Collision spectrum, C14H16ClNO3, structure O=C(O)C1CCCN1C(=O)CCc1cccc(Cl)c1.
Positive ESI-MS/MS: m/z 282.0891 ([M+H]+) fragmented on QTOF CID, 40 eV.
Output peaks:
70.0653 [1000] C4H8N+
77.0382 [55] C6H5+
103.0543 [505] C8H7+
116.0712 [400] C5H10NO2+
125.0159 [119] C7H6Cl+
139.0315 [689] C8H8Cl+
CCS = 157.2
